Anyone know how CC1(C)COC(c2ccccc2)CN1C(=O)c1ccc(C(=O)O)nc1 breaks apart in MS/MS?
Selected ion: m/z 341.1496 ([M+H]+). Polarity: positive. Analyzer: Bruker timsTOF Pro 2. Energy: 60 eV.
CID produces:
TALL (over 30%)	128.050 [C9H6N+]
MEDIUM (5 to 30%)	146.060 [C9H8NO+] 103.055 [C8H7+]
SHORT (up to 5%)	101.039 [C8H5+] 77.039 [C6H5+] 91.055 [C7H7+]
Ion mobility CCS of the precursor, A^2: 176.4
